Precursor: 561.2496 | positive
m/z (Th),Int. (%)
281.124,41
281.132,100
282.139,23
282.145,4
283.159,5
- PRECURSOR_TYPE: [2M+H]+
- What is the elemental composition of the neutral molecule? C14H17FN2O3
- What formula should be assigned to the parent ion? C28H35F2N4O6+
- Instrument: Bruker timsTOF Pro 2
- Which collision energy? 20 eV
- CCS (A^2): 225.1
